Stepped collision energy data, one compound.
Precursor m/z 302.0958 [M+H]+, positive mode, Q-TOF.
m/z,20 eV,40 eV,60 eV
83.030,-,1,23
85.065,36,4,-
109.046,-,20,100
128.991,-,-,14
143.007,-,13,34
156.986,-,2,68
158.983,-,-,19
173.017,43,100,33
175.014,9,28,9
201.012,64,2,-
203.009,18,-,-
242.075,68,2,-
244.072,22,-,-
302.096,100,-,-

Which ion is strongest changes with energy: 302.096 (C14H18ClFNO3+) at the low end, 109.046 (C7H6F+) at the high end.
FRAGMENTS: 242.075 C12H14ClFNO+, 201.012 C9H7ClFO2+, 173.017 C8H7ClFO+, 156.986 C7H3ClFO+, 143.007 C7H5ClF+, 128.991 C6H3ClF+, 109.046 C7H6F+, 85.065 C5H9O+
FORMULA: C14H17ClFNO3
SMILES: COC(=O)C(NC1CCCOC1)c1ccc(Cl)c(F)c1
NAME: methyl 2-(4-chloro-3-fluorophenyl)-2-[(oxan-3-yl)amino]acetate
